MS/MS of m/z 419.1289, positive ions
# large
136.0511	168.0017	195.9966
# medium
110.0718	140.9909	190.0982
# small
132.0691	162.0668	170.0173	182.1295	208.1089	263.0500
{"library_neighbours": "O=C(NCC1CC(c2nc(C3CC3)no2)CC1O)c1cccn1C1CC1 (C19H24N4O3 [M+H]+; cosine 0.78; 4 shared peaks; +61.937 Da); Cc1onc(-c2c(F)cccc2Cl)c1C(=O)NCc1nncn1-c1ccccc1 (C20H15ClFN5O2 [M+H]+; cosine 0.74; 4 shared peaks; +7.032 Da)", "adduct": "[M+H]+", "neutral_mass": "418.1208", "candidate_formulas": "C12H27ClN6O4S2 (-1.8 ppm), C20H20ClFN4O3 (+2.0 ppm), C14H25Cl2FN4O5 (+7.2 ppm); 218 CHNOPSFCl formulas within 10 ppm", "formula": "C20H20ClFN4O3", "precursor_ion": "C20H21ClFN4O3+", "fragments": "195.9966 C9H4ClFNO+; 168.0017 C8H4ClFN+; 136.0511 C6H6N3O+; 110.0718 C5H8N3+", "smiles": "c1(NC(=O)c2c(-c3c(F)cccc3Cl)noc2C)cc(C2CCCOC2)nn1C", "instrument": "Bruker timsTOF Pro 2", "collision_energy": "60 eV", "ccs": "198.0"}
